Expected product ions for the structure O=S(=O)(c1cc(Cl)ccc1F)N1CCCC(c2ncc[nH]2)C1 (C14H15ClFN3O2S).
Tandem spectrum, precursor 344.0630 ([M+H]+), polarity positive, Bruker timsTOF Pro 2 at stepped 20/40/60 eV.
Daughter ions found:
+++ [>30%]: 95.0610, 344.0639 | ++ [5-30%]: 69.0451, 82.0528, 83.0733, 109.0755, 121.0768, 150.1036
CCS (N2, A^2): 172.4
